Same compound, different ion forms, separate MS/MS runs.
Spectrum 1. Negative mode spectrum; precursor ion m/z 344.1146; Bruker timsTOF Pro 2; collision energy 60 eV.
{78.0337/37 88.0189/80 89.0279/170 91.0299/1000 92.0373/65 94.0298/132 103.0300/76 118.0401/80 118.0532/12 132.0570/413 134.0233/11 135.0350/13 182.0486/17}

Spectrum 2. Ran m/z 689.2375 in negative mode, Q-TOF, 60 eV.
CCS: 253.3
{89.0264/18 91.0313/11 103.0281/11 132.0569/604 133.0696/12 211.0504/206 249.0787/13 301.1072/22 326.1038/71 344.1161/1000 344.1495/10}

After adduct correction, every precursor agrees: 345.1219 from 344.1146 as [M-H]-, 345.1224 from 689.2375 as [2M-H]-.
1. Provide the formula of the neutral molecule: C19H15N5O2
2. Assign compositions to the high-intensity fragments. from the [2M-H]- precursor, 344.1161 C19H14N5O2-, 326.1038 C19H12N5O-, 211.0504 C12H7N2O2-, 132.0569 C7H6N3-
3. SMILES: Cc1nnc2ccc(C(=O)Nc3cccc(Oc4ccncc4)c3)cn12
